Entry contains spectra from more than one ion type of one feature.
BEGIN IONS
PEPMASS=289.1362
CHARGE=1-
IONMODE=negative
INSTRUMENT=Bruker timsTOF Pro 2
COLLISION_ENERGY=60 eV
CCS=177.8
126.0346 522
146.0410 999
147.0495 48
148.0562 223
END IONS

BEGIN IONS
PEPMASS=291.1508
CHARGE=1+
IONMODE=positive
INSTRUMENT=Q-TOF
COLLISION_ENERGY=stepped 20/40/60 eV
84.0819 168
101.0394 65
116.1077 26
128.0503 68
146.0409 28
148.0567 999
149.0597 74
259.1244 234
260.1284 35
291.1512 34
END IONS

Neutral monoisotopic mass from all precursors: 290.1435 from 289.1362 as [M-H]-, 290.1435 from 291.1508 as [M+H]+.
{"formula": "C16H19FN2O2", "fragments": "from the [M+H]+ precursor, 259.1244 C15H16FN2O+, 148.0567 C9H7FN+, 84.0819 C5H10N+", "smiles": "O(C)CC1CCC1NC(=O)Cc1c[nH]c2cc(F)ccc12"}
